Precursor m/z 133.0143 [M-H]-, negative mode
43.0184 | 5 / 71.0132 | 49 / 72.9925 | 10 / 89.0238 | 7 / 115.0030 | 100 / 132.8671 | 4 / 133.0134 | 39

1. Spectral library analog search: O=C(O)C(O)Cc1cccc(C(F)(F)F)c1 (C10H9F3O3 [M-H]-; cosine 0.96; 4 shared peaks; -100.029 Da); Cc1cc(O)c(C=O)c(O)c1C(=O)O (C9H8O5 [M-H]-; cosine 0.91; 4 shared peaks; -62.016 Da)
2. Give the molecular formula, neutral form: C4H6O5
3. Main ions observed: 115.0030 C4H3O4-; 89.0238 C3H5O3-; 72.9925 C2HO3-; 71.0132 C3H3O2-; 43.0184 C2H3O-
4. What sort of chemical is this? Organic acids and derivatives > Hydroxy acids and derivatives > Beta hydroxy acids and derivatives
5. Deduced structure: O=C(O)CC(O)C(=O)O
6. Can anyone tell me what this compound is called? malic acid
7. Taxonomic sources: Vaccinium macrocarpon, Caenorhabditis elegans, among others
8. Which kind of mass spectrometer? Orbitrap ID-X
9. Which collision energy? NCE 20%
